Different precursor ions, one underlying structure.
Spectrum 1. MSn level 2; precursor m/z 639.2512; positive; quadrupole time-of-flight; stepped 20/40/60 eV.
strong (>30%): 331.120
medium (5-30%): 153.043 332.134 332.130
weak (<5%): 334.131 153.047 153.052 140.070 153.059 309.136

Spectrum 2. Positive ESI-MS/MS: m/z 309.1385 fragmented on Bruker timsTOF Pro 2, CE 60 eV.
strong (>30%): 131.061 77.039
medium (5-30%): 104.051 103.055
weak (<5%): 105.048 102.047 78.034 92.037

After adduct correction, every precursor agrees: 308.1310 from 639.2512 as [2M+Na]+, 308.1312 from 309.1385 as [M+H]+.
1. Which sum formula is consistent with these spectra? C14H20N4O2S
2. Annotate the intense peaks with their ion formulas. from the [M+H]+ precursor, 131.061 C8H7N2+; 105.048 C3H9N2S+; 77.039 C6H5+
3. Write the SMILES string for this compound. CCNS(=O)(=O)C1CCN(Cc2cccc3cn[nH]c23)C1
